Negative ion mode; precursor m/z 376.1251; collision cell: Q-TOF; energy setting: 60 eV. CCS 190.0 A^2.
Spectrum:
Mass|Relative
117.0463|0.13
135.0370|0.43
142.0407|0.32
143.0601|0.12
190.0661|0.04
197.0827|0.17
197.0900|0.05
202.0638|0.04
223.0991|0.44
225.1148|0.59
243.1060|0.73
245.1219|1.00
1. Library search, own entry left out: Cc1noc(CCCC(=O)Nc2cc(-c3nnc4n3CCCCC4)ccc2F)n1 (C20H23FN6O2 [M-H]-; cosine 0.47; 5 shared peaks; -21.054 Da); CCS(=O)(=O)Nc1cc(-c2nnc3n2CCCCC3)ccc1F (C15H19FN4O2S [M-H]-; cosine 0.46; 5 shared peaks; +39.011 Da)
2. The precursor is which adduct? [M-H]-
3. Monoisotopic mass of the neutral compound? 377.1322
4. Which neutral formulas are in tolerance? C17H20FN5O2S (+0.5 ppm), C13H25F2NO7S (+1.1 ppm), C12H23F4N5S2 (-1.9 ppm), C21H20N3O2P (+8.1 ppm), C11H27N3O7S2 (+8.8 ppm); 105 CHNOPSFCl formulas within 10 ppm
5. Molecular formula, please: C17H20FN5O2S
6. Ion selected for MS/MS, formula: C17H19FN5O2S-
7. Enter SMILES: N#CCCCS(=O)(=O)Nc1ccc(F)c(-c2nnc3n2CCCCC3)c1
